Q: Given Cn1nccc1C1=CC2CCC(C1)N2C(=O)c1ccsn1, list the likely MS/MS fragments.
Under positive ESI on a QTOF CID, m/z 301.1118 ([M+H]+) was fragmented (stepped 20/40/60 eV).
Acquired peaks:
[83.990,11][C3H2NS+] [91.055,11][C7H7+] [95.061,11] [111.986,29][C4H2NOS+] [132.074,6] [160.088,9][C9H10N3+] [173.108,18][C11H13N2+] [301.112,100][C15H17N4OS+]
CCS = 171.2
